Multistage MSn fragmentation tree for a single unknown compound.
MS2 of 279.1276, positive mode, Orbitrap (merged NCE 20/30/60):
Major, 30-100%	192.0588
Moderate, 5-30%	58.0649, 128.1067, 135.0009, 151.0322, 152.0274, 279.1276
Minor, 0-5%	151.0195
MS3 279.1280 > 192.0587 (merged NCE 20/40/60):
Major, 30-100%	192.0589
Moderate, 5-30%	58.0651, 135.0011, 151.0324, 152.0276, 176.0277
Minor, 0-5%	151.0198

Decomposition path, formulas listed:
C13H19N4OS+ -(C4H9NO)-> C9H10N3S+
The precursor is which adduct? [M+H]+
Which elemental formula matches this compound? C13H18N4OS
What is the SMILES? CC(CN1CCOCC1)Nc1ncnc2sccc12
